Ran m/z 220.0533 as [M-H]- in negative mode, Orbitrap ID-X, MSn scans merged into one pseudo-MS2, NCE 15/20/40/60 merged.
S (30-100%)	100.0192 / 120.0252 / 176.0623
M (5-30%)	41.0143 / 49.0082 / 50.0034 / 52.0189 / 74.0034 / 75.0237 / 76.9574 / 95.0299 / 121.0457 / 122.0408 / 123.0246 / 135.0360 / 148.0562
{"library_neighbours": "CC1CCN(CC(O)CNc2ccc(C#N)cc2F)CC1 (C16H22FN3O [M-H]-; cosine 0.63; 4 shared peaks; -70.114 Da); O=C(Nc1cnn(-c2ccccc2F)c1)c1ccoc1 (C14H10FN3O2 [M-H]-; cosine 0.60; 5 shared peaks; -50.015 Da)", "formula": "C10H8FN3O2", "precursor_ion": "C10H7FN3O2-", "fragments": "176.0623 C9H7FN3-; 95.0299 C6H4F-; 75.0237 C6H3-", "rdbe": "8", "groups": "carboxylic acid, benzene ring, aryl fluoride", "name": "1-(3-fluorobenzyl)-1H-1,2,3-triazole-4-carboxylic acid", "smiles": "O=C(O)c1cn(Cc2cccc(F)c2)nn1"}
